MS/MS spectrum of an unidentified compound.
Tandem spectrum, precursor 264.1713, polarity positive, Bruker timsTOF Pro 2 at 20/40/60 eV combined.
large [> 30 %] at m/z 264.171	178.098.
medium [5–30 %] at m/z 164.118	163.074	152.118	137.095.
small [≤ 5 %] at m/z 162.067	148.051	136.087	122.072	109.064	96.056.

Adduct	[M+H]+
Neutral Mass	263.1634
Precursor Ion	C14H22N3O2+
Fragments	178.098 C9H12N3O+, 164.118 C9H14N3+, 162.067 C8H8N3O+, 152.118 C8H14N3+, 148.051 C7H6N3O+, 136.087 C7H10N3+, 122.072 C6H8N3+, 96.056 C4H6N3+
Formula	C14H21N3O2
Rdbe	6
Groups	amide; pyrimidine
Smiles	C(C)(C)(C)c1ncc(NC(=O)C2CCCOC2)cn1
